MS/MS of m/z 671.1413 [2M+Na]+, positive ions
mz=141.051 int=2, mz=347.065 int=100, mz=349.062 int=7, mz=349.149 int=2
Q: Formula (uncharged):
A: C12H15F3N2O3S
Q: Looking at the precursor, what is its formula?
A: C24H30F6N4NaO6S2+
Q: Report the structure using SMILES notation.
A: CC(=O)NCCNS(=O)(=O)c1ccc(C)c(C(F)(F)F)c1
Q: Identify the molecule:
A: N-{2-[4-methyl-3-(trifluoromethyl)benzenesulfonamido]ethyl}acetamide
Q: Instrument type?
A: Bruker timsTOF Pro 2
Q: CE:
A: stepped 20/40/60 eV
Q: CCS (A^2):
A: 238.9
